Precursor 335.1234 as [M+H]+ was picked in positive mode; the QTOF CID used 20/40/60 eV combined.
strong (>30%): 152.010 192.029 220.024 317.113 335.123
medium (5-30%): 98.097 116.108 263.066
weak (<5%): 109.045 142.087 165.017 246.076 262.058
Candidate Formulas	C17H19FN2O2S (+3.0 ppm), C11H21F3N2O4S (-3.9 ppm), C17H14N6O2 (-5.1 ppm), C15H23ClO6 (-6.6 ppm), C9H18ClF3N6O2 (+8.8 ppm); 76 CHNOPSFCl formulas within 10 ppm
Formula	C17H19FN2O2S
Neutral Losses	H2O (water) to 317.113
Smiles	c1(-c2ccc(F)cc2)csc(CC(=O)N2CCOC(C)(C)C2)n1
